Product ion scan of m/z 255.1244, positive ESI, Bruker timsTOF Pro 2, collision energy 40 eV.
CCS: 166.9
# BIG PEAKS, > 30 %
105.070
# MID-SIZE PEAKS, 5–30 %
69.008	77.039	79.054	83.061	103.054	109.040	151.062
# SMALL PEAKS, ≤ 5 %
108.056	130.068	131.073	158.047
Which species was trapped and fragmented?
[M+H]+
Molecular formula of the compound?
C14H14N4O
Give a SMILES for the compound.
Cc1ccc(Cc2noc(-c3ccnn3C)n2)cc1
Name:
5-(1-methyl-1H-pyrazol-5-yl)-3-[(4-methylphenyl)methyl]-1,2,4-oxadiazole
